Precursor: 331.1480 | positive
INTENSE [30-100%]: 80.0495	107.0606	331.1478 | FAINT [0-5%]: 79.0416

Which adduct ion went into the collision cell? [M+NH4]+. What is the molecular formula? C13H14F3N5O. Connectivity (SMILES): COC1CN(c2cc(C(F)(F)F)ccn2)CC1c1c[nH]nn1. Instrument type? Bruker timsTOF Pro 2. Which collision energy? 20/40/60 eV combined. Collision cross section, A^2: 193.3.
